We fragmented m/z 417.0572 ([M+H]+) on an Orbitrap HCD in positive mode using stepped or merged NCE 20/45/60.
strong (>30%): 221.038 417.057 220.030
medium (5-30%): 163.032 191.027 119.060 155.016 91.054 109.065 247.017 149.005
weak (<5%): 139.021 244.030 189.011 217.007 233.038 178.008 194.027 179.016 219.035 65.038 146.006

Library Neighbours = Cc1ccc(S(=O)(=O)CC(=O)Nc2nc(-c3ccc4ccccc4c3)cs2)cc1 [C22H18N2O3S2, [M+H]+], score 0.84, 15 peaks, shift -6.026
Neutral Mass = 416.0501
Candidate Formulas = C19H16N2O5S2 (-0.3 ppm), C21H15Cl2FN2O2 (+1.1 ppm), C12H16ClF6N2O3P (+1.9 ppm), C15H10ClFN10S (+3.9 ppm), C15H15ClF5N2O2P (+4.7 ppm); 154 CHNOPSFCl formulas within 5 ppm
Formula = C19H16N2O5S2
Fragments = 221.038 C10H9N2O2S+; 191.027 C9H7N2OS+; 163.032 C8H7N2S+
Smiles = Cc1ccc(S(=O)(=O)CC(=O)Nc2nc(-c3ccc4c(c3)OCO4)cs2)cc1
